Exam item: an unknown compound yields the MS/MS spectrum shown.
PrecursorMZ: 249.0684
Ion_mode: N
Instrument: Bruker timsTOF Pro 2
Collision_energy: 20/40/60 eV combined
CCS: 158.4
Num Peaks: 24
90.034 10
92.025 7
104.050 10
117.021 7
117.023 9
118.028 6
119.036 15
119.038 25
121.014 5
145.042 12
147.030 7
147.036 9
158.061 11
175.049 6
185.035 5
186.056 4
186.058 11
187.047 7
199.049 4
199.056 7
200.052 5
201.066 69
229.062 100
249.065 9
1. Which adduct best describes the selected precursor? [M-H]-
2. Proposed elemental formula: C12H11FN2O3
3. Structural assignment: C(=O)(NC1CC1F)c1ccc2c(c1)NC(=O)CO2
